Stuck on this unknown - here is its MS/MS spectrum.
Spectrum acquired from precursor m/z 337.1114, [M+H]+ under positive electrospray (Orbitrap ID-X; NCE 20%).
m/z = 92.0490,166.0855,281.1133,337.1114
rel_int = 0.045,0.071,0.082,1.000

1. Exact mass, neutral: 336.1045
2. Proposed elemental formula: C18H16N4OS
3. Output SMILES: Cc1cc(C)c2c(n1)sc1c(=O)n(Cc3cccnc3)c(C)nc12
